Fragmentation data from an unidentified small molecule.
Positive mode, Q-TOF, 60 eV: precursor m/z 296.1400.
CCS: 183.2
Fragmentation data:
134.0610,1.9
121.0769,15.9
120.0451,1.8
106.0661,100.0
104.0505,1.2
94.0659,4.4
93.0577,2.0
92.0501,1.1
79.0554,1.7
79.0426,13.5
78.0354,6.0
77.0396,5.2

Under [M+H]+, neutral M equals 296.1400 - 1.0073 = 295.1327 Da.
Of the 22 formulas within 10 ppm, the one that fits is C17H17N3O2 (+2.2 ppm, RDBE 11).
Sub-formulas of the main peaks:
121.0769 C7H9N2+, loss of C10H9NO2
106.0661 C7H8N+, loss of C10H10N2O2
94.0659 C6H8N+, loss of C11H10N2O2
79.0426 C5H5N+, loss of C12H13N2O2
78.0354 C5H4N+, loss of C12H14N2O2
77.0396 C6H5+, loss of C11H13N3O2; phenyl
Identified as CC(C(=O)Nc1ccc2c(c1)NC(=O)CC2)c1cccnc1 (molecular formula C17H17N3O2).
